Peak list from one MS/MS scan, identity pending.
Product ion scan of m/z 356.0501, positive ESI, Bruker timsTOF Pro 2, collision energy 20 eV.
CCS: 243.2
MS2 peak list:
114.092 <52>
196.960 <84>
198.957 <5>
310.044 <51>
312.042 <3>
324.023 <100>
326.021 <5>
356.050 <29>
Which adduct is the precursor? [M+H]+
What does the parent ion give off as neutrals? CH4O (methanol) to 324.023, CH2O2 (formic acid (or H2O + CO)) to 310.044
State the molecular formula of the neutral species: C15H18BrNO4
Structure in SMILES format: COCC1(C(=O)O)CCCN1C(=O)c1ccc(C)c(Br)c1
